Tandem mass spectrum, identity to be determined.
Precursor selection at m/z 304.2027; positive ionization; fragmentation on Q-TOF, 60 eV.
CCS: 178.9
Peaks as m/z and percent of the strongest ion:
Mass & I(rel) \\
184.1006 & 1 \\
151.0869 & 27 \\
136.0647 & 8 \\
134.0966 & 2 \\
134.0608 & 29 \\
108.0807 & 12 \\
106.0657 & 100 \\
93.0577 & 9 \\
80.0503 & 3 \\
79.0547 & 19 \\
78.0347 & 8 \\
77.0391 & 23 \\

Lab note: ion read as [M+H]+, so M = 304.2027 - 1.0073 = 303.1954 Da.
Tolerance 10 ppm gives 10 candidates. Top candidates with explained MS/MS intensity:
C10H25N9S +0.2 ppm, 88%
C17H25N3O2 +2.5 ppm, 100%
C10H22FN9O +7.5 ppm, 88%
C12H23F2N7 -9.5 ppm, 97%
The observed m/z 136.0647 matches C7H8N2O+, which is contained in C17H25N3O2 and absent from C12H23F2N7.
Of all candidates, C17H25N3O2 explains the product ions best (+2.5 ppm, RDBE 7).
Product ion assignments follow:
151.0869 C8H11N2O+, loss of C9H15NO
136.0647 C7H8N2O+, loss of C10H18NO
134.0608 C8H8NO+, loss of C9H18N2O
108.0807 C7H10N+, loss of C10H16N2O2
106.0657 C7H8N+, loss of C10H18N2O2
93.0577 C6H7N+, loss of C11H19N2O2
79.0547 C6H7+, loss of C11H19N3O2
78.0347 C5H4N+, loss of C12H22N2O2
77.0391 C6H5+, loss of C11H21N3O2
Rough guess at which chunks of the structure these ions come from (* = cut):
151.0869 *NC(=O)c1cncc(CC)c1
136.0647 *Cc1cncc(C(=O)N*)c1
134.0608 *C(=O)c1cncc(CC)c1
108.0807 *c1cncc(CC)c1
Spectrum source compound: CCc1cncc(C(=O)NC2CCCC2N2CCC(O)C2)c1, C17H25N3O2.
